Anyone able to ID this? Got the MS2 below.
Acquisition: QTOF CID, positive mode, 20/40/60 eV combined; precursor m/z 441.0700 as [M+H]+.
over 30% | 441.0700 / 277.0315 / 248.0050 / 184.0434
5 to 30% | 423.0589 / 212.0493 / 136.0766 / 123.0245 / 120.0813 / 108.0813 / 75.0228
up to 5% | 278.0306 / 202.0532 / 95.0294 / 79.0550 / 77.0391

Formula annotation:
C17H17FN4O5S2
Report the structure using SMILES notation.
CN(C)S(=O)(=O)c1ccc(S(=O)(=O)NCc2noc(-c3cccc(F)c3)n2)cc1
